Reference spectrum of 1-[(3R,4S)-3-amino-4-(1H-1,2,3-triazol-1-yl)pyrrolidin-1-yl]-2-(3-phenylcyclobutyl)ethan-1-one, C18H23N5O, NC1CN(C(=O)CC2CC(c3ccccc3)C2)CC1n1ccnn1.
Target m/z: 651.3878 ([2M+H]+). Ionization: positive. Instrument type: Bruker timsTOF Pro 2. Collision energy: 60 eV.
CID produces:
{"mz": [326.1989, 280.1797, 257.1666, 252.1390, 194.1264, 154.1092, 145.1026, 126.1030, 112.0869, 105.0332, 97.0766, 91.0548, 85.0758, 83.0602],
 "RelativeIntensity": [38, 7, 17, 11, 23, 9, 22, 100, 13, 7, 28, 19, 46, 10],
 "annotation": ["C18H24N5O+", "", "C16H21N2O+", "", "", "C6H12N5+", "C11H13+", "", "", "C7H5O+", "C5H9N2+", "C7H7+", "C4H9N2+", "C4H7N2+"]}
Collision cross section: 246.0
